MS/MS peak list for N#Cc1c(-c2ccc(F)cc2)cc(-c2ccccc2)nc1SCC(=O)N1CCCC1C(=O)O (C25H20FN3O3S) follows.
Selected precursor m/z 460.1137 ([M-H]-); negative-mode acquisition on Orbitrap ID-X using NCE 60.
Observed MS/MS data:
| m/z | rel. int. |
|---|---|
| 57.9750 | 425 |
| 114.0550 | 199 |
| 305.0532 | 999 |
| 317.0533 | 51 |
